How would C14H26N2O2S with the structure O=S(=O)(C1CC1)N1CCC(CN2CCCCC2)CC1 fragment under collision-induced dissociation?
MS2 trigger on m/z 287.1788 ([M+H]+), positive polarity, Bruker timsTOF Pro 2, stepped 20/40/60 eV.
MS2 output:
Product m/z | I(rel) | annotation
--- | --- | ---
96.0814 | 0.034 | C6H10N+
98.0970 | 0.152 | C6H12N+
138.1285 | 0.242 | C9H16N+
202.0903 | 0.587 | C9H16NO2S+
287.1798 | 1.000 | C14H27N2O2S+
